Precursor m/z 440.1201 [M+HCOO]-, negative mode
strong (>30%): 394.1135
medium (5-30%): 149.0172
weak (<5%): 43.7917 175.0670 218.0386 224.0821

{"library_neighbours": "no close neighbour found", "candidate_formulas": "C18H21NO9 (+0.7 ppm), C20H18FN5OS (+0.7 ppm), C17H19F2N5O2S (-2.2 ppm), C17H25ClF2NO3P (-2.4 ppm); 70 CHNOPSFCl formulas within 5 ppm", "formula": "C20H18FN5OS", "neutral_losses": "CH2O2 (formic acid from the adduct) to 394.1135", "groups": "amide, benzene ring, thiophene, pyrazole, aryl fluoride", "smiles": "Cn1nc(-c2ccc(F)cc2)cc1C(=O)NCCn1ccc(-c2ccsc2)n1", "instrument": "Orbitrap ID-X", "collision_energy": "NCE 20"}
